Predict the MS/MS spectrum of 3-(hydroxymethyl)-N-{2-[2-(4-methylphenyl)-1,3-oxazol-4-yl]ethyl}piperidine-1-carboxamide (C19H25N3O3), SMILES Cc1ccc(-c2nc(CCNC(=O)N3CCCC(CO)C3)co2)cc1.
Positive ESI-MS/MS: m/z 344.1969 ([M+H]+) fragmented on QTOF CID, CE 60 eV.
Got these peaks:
- 79.054:11 [C6H7+]
- 81.070:12 [C6H9+]
- 91.055:36 [C7H7+]
- 98.097:12 [C6H12N+]
- 115.055:10
- 116.063:12
- 116.108:13 [C6H14NO+]
- 117.070:15
- 118.066:100 [C8H8N+]
- 119.050:14
- 129.070:8
- 131.086:34
- 143.073:13 [C10H9N+]
- 158.097:34 [C11H12N+]
